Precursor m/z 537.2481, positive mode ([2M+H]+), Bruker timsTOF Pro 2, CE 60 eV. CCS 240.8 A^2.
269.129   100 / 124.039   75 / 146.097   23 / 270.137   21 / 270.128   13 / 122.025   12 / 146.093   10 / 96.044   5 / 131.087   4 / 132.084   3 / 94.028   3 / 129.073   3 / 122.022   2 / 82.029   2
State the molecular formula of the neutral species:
C16H16N2O2
Connectivity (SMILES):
O=C(c1cncc(O)c1)N1CCC(c2ccccc2)C1
